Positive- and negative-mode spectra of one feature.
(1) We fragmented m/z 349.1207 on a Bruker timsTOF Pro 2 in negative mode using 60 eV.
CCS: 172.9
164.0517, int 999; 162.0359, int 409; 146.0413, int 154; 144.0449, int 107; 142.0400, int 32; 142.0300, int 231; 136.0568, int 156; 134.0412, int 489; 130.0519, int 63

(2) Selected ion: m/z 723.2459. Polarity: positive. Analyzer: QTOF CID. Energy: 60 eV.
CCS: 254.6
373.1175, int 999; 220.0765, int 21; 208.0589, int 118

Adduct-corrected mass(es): 350.1280 from 349.1207 as [M-H]-, 350.1283 from 723.2459 as [2M+Na]+.
1. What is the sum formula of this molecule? C17H19FN2O5
2. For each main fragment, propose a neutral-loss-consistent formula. from the [M-H]- precursor, 164.0517 C9H7FNO-; 162.0359 C9H5FNO-; 142.0300 C9H4NO-; 136.0568 C8H7FN-; 134.0412 C8H5FN-
3. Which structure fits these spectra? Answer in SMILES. O=C(O)C1CN(C(=O)CCN2C(=O)CCc3cc(F)ccc32)CCO1
